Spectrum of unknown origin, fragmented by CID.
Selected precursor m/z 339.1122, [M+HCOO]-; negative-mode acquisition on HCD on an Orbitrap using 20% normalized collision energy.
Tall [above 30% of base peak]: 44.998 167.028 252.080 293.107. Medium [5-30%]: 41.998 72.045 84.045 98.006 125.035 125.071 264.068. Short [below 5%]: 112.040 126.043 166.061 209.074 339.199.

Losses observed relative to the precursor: CH2O2 (formic acid from the adduct) to 293.107. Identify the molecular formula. C13H18N4O2S. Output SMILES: Cc1cnc(C(C)NC(=O)Nc2c(C)noc2CC)s1.
